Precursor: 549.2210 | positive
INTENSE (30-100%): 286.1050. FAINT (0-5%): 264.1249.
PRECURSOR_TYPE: [2M+Na]+
Q: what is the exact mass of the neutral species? 263.1158
Which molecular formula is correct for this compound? C14H17NO4
Interpreted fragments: 286.1050 C14H17NNaO4+
Which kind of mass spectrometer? Bruker timsTOF Pro 2
CE: 20 eV
Collision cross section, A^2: 215.1
